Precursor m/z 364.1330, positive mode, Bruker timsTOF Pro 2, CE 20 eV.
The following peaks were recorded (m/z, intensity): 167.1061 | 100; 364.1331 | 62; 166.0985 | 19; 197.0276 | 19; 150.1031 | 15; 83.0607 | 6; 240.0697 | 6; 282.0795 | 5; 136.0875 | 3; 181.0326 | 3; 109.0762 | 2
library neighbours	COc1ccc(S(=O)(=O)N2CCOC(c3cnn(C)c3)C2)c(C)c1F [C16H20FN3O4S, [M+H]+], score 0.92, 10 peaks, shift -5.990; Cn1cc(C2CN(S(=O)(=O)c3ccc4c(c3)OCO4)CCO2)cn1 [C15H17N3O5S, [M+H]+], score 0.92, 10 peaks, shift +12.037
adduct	[M+H]+
formula	C17H21N3O4S
precursor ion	C17H22N3O4S+
smiles	CC1Cc2cc(S(=O)(=O)N3CCOC(c4cnn(C)c4)C3)ccc2O1
